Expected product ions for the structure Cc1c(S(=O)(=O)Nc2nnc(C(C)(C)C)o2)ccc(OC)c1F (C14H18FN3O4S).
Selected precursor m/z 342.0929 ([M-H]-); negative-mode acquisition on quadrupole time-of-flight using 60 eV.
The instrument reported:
89.040 = 11; 91.055 = 11; 104.027 = 11; 119.050 = 28; 124.033 = 26; 139.058 = 22; 164.040 = 100; 228.001 = 71
